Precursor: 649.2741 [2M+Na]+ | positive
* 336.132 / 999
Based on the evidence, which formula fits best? C17H19N3O3
Assigned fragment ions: 336.132 C17H19N3NaO3+
How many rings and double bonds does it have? 10
Instrument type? Bruker timsTOF Pro 2
Collision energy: 20 eV
CCS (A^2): 244.7
